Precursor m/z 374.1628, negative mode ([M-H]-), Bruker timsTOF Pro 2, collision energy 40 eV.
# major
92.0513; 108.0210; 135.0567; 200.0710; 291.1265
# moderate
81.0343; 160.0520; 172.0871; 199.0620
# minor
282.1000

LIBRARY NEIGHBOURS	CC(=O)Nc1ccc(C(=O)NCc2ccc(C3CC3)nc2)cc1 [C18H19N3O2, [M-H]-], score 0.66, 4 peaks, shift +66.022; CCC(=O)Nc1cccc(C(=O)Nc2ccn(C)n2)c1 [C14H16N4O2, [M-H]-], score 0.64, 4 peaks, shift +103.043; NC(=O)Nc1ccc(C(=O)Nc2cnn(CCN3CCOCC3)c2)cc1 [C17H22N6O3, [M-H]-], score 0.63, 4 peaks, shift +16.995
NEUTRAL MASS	375.1695
CANDIDATE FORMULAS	C21H21N5O2 (+1.5 ppm), C12H30ClN5O4S (-1.7 ppm), C13H22FN7O5 (+9.1 ppm), C26H21N3 (-9.3 ppm); 71 CHNOPSFCl formulas within 10 ppm
FORMULA	C21H21N5O2
SMILES	O=C(Nc1ccc(C(=O)Nc2ccn(Cc3ccccc3)n2)cc1)NC1CC1
